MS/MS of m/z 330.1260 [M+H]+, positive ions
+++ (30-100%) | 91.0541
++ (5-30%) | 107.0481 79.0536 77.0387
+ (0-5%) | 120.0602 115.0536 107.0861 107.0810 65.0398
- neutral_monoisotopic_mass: 329.1198
- Determine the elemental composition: C17H19N3O2S
- Annotate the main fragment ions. 107.0481 C7H7O+; 91.0541 C7H7+; 77.0387 C6H5+
- Telltale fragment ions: 91.0541 = benzyl/tropylium, 77.0387 = phenyl
- Functional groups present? thioether, benzene ring, pyridine
- Structure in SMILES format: c12ccccn1c(=O)n(CCSCc1ccccc1OCC)n2
- Which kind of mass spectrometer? Bruker timsTOF Pro 2
- Which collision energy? 60 eV
- CCS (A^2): 169.2
